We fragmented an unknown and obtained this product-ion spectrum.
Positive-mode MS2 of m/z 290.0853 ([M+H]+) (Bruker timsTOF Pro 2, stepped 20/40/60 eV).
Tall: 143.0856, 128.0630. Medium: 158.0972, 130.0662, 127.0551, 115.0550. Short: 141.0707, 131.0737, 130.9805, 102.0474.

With [M+H]+ as the ion type, we get M = 290.0853 - 1.0073 = 289.0780.
Mass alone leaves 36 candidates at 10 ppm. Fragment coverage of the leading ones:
C15H13ClFN3 -0.6 ppm, 100%
C15H15NO3S +2.6 ppm, 100%
C13H12FN5S -6.0 ppm, 100%
C7H11F4N5O3 -6.2 ppm, 100%
C12H13F2NO5 +6.4 ppm, 100%
Tie-break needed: C15H15NO3S = C15H13ClFN3 on fragment coverage. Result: C15H15NO3S (+2.6 ppm, RDBE 9).
Peak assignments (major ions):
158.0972 C11H12N+, loss of C4H4O3S
143.0856 C11H11+, loss of C4H5NO3S
141.0707 C11H9+, loss of C4H7NO3S
130.0662 C9H8N+, loss of C6H8O3S
128.0630 C10H8+, loss of C5H8NO3S
127.0551 C10H7+, loss of C5H9NO3S
115.0550 C9H7+, loss of C6H9NO3S
With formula C15H15NO3S, the structure that explains the spectrum is O=S(=O)(c1ccco1)N1Cc2ccccc2C2(CC2)C1.
